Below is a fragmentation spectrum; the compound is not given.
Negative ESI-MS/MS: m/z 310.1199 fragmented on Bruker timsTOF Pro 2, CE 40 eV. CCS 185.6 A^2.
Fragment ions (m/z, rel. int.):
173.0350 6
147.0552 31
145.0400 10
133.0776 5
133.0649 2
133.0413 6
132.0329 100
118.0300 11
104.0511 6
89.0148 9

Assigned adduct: [M-H]-. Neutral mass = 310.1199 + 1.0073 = 311.1272 Da.
Taking C17H17N3O3 from the 38 candidates at 10 ppm (+0.6 ppm error, RDBE 11).
Sub-formulas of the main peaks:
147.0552 C8H7N2O-, loss of C9H9NO2
145.0400 C8H5N2O-, loss of C9H11NO2
133.0413 C7H5N2O-, loss of C10H11NO2
132.0329 C7H4N2O-, loss of C10H12NO2
118.0300 C7H4NO-, loss of C10H12N2O2
104.0511 C7H6N-, loss of C10H10N2O3
89.0148 C5HN2-, loss of C12H15NO3
Cleaved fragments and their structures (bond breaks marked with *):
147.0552 *Cn1ccc(C)c(C#N)c1=O
145.0400 *Cn1ccc(C)c(C#N)c1=O
133.0413 *n1ccc(C)c(C#N)c1=O
132.0329 *n1ccc(C)c(C#N)c1=O
Conclusion: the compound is COc1cccc(CNC(=O)Cn2ccc(C)c(C#N)c2=O)c1, formula C17H17N3O3.
